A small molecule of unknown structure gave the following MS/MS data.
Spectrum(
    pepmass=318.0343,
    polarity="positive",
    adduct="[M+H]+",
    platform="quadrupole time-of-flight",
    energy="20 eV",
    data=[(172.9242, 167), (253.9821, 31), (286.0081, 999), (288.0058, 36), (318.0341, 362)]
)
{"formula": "C12H16BrNO4", "smiles": "COCC1CC(OC)CN1C(=O)c1coc(Br)c1"}
